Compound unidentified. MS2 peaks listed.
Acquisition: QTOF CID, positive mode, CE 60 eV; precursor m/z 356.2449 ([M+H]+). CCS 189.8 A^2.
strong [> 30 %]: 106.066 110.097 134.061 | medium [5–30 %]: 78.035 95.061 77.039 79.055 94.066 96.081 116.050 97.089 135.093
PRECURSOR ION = C20H30N5O+
FORMULA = C20H29N5O
GROUPS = amide; tertiary amine; pyridine; piperidine; pyrazole
SMILES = CCc1cnccc1C(=O)N(C)CC1CCCN(C)C1c1ccnn1C
